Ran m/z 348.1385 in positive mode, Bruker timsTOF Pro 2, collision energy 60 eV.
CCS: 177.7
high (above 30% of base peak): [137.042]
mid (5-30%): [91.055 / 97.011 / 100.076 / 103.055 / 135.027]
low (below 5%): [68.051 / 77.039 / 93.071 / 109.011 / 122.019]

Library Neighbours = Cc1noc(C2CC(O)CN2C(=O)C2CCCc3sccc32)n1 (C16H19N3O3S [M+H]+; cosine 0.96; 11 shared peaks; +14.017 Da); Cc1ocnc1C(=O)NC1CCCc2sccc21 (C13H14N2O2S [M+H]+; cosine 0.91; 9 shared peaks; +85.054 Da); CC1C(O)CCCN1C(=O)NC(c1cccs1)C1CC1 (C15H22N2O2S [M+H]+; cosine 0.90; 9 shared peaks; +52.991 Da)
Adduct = [M+H]+
Formula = C17H21N3O3S
Fragments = 137.042 C8H9S+; 135.027 C8H7S+; 100.076 C5H10NO+; 97.011 C5H5S+
Smiles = COC1CC(c2nc(C)no2)N(C(=O)C2CCCc3sccc32)C1
